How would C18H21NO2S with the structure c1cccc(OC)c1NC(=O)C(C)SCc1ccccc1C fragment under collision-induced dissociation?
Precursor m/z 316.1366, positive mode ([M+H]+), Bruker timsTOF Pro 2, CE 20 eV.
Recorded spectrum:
Mass: 105.071, 124.076, 136.076, 165.074, 228.139, 316.138
intensity: 100, 22, 3, 10, 20, 5
Ion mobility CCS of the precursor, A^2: 166.7
